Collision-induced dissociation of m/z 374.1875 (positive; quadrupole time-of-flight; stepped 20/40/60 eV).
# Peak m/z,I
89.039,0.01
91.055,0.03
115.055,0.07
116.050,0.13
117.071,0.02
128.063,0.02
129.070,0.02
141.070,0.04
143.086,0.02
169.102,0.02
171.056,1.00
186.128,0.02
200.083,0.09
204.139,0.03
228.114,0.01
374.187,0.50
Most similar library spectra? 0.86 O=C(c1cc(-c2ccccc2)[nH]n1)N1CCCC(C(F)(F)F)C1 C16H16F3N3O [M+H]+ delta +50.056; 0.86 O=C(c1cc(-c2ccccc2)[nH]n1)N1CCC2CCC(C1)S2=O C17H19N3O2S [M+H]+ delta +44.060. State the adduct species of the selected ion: [M+H]+. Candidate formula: C23H23N3O2. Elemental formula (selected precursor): C23H24N3O2+. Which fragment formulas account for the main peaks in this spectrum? 200.083 C11H10N3O+, 171.056 C10H7N2O+, 116.050 C8H6N+. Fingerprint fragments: 91.055 = benzyl/tropylium. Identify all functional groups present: amide, benzene ring, pyrrolidine, pyrazole. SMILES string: O=C(c1cc(-c2ccccc2)[nH]n1)N1CC(c2ccccc2)C2COCCC21.
